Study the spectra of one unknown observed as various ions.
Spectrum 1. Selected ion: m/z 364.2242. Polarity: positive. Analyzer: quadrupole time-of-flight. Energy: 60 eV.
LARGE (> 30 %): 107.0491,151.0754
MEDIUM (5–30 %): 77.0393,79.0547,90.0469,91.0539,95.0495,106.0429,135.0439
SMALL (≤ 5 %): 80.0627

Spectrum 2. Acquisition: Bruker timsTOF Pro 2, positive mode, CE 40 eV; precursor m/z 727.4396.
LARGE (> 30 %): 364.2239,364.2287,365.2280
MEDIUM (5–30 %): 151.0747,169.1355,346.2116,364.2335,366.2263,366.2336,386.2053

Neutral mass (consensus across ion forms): 363.2169 from 364.2242 as [M+H]+; 363.2162 from 727.4396 as [2M+H]+
FORMULA: C19H29N3O4
FRAGMENTS: from the [M+H]+ precursor, 151.0754 C9H11O2+, 135.0439 C8H7O2+, 107.0491 C7H7O+, 79.0547 C6H7+, 77.0393 C6H5+
SMILES: CNC(=O)C1CCCC1NC(C)C(=O)NCc1ccc(OC)c(OC)c1
